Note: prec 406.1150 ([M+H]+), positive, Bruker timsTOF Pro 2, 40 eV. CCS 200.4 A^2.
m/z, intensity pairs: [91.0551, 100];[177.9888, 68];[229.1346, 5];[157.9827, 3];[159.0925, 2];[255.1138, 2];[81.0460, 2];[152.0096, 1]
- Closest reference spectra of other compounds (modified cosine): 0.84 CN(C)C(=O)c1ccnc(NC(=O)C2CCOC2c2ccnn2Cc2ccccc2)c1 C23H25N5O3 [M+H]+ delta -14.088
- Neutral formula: C18H17F2N5O2S
- Assign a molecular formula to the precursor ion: C18H18F2N5O2S+
- what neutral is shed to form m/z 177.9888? C14H16N2O
- Propose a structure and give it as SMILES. O=C(Nc1nnc(C(F)F)s1)C1CCOC1c1cnn(Cc2ccccc2)c1
